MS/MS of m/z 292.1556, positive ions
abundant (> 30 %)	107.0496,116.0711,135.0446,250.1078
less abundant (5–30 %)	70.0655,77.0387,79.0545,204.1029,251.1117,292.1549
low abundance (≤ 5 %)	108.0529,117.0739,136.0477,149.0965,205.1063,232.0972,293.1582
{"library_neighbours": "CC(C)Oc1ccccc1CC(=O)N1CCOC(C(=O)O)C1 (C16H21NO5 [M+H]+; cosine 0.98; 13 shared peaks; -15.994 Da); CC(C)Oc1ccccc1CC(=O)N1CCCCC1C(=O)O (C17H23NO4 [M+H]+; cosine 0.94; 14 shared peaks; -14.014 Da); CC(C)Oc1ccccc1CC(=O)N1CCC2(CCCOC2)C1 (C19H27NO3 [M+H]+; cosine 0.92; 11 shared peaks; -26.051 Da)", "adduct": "[M+H]+", "candidate_formulas": "C13H22FNO5 (+0.4 ppm), C9H21N7O2S (+2.0 ppm), C16H21NO4 (+4.3 ppm), C13H25NO4S (-7.2 ppm), C17H22FNS (+9.0 ppm); 18 CHNOPSFCl formulas within 10 ppm", "formula": "C16H21NO4", "neutral_losses": "C3H6 (propene) to 250.1078", "rdbe": "7", "smiles": "CC(C)Oc1ccccc1CC(=O)N1CCCC1C(=O)O", "name": "1-{2-[2-(propan-2-yloxy)phenyl]acetyl}pyrrolidine-2-carboxylic acid", "instrument": "Bruker timsTOF Pro 2", "collision_energy": "20/40/60 eV combined"}
